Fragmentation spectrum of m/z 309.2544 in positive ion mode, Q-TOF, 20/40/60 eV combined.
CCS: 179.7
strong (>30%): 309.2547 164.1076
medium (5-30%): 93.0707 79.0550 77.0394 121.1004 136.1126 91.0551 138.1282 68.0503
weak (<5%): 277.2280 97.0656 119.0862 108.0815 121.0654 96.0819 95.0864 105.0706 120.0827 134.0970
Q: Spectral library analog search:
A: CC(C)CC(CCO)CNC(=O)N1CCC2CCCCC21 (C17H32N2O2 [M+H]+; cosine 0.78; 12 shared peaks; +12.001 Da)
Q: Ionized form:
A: [M+H]+
Q: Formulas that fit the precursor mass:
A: C11H32N8S (+0.2 ppm), C18H32N2O2 (+2.4 ppm), C11H29FN8O (+7.4 ppm), C13H30F2N6 (-9.3 ppm); 6 CHNOPSFCl formulas within 10 ppm
Q: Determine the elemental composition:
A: C18H32N2O2
Q: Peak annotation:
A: 164.1076 C10H14NO+; 138.1282 C9H16N+; 136.1126 C9H14N+; 121.1004 C9H13+; 93.0707 C7H9+; 91.0551 C7H7+; 79.0550 C6H7+; 77.0394 C6H5+
Q: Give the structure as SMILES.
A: COCC(CC(C)(C)C)NC(=O)N1C2CCC1CC1(CC1)C2
